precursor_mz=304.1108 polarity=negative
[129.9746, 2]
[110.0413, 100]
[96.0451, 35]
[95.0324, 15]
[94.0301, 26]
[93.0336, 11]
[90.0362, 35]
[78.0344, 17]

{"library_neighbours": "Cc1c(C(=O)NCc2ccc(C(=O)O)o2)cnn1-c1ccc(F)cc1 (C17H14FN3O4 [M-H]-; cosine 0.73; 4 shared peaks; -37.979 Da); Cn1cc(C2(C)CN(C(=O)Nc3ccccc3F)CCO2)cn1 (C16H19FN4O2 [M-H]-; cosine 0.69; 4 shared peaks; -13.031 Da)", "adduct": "[M-H]-", "neutral_mass": "305.1176", "formula": "C15H16FN3O3", "fragments": "110.0413 C6H5FN-; 96.0451 C5H6NO-; 94.0301 C5H4NO-; 93.0336 C6H5O-; 78.0344 C5H4N-", "smiles": "c1ccc(N(CC(=O)NC(=O)NC)Cc2ccco2)cc1F", "instrument": "Bruker timsTOF Pro 2", "collision_energy": "60 eV", "ccs": "174.4"}
